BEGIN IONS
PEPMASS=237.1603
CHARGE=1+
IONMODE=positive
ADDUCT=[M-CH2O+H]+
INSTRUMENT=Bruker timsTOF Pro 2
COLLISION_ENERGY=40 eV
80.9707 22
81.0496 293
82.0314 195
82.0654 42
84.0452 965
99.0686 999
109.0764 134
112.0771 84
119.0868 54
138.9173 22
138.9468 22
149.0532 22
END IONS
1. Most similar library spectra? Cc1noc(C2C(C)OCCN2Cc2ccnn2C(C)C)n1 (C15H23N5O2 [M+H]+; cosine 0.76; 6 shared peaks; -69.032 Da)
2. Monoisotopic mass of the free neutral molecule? 266.1630
3. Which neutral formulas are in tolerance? C7H22N8OS (-0.5 ppm), C14H22N2O3 (+2.1 ppm), C8H23N6O2P (+5.9 ppm), C14H25ClF2 (+8.7 ppm); 12 CHNOPSFCl formulas within 10 ppm
4. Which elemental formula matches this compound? C14H22N2O3
5. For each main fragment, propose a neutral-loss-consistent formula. 112.0771 C6H10NO+; 109.0764 C6H9N2+; 99.0686 C5H9NO+; 84.0452 C4H6NO+; 82.0654 C5H8N+; 82.0314 C4H4NO+
6. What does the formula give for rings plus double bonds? 5
7. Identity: 2-[1-(cyclopent-3-ene-1-carbonyl)-3-hydroxypiperidin-3-yl]-N-methylacetamide
8. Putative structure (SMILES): CNC(=O)CC1(O)CCCN(C(=O)C2CC=CC2)C1
